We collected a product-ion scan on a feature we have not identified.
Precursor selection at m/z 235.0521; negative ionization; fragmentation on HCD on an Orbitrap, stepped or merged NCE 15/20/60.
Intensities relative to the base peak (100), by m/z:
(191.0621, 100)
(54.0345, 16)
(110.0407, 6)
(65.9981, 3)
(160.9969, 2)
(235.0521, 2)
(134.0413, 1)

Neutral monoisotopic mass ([M-H]-): 235.0521 + 1.0073 = 236.0594 Da
How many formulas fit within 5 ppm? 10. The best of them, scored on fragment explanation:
C11H9FN2O3 -1.5 ppm, 98%
C7H13F4O2P +1.9 ppm, 78%
C14H8N2O2 +3.4 ppm, 92%
The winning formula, C11H9FN2O3, shows a -1.5 ppm deviation and RDBE 8.
With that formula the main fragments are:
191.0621 C10H8FN2O-, loss of carbon dioxide (CO2)
65.9981 C3NO-, loss of C8H8FNO2
Substructure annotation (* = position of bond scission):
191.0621 *Cc1cc(=O)n(-c2ccc(F)cc2)[nH]1
Note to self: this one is O=C(O)Cc1cc(=O)n(-c2ccc(F)cc2)[nH]1, C11H9FN2O3.
